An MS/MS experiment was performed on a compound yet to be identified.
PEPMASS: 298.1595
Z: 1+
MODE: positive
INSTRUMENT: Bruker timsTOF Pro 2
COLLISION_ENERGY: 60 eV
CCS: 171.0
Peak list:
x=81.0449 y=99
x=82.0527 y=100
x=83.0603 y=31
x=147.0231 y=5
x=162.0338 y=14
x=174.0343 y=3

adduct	[M+H]+
formula	C14H23N3O2S
smiles	CC(C)C1N(S(=O)(=O)c2cn(C)cn2)CC12CCCC2
